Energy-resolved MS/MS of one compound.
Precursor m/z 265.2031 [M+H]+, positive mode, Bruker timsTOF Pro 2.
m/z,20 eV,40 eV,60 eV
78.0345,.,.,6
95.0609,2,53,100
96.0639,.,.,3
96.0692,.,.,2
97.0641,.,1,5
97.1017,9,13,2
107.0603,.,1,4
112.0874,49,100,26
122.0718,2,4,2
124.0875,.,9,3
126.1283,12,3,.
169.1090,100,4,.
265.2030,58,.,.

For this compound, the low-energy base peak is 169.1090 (C7H13N4O+) and the high-energy base peak is 95.0609 (C5H7N2+).
- Major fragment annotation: 169.1090 C7H13N4O+, 126.1283 C8H16N+, 112.0874 C5H10N3+, 97.1017 C7H13+, 95.0609 C5H7N2+
- What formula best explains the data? C14H24N4O
- Structure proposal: Cc1n[nH]c(C)c1NC(=O)CNC1CCCC1(C)C
